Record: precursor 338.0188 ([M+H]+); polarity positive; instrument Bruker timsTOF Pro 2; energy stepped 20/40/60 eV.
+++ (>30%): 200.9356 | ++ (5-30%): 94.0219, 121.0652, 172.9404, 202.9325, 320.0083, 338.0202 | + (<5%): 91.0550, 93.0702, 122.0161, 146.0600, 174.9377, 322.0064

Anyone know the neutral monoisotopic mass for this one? 337.0114. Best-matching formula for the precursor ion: C15H14BrFNO2+. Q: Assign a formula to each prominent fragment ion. 320.0083 C15H12BrFNO+; 200.9356 C7H3BrFO+; 172.9404 C6H3BrF+. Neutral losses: H2O (water) to 320.0083. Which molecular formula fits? C15H13BrFNO2. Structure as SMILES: O=C(Nc1ccc(CCO)cc1)c1c(F)cccc1Br.
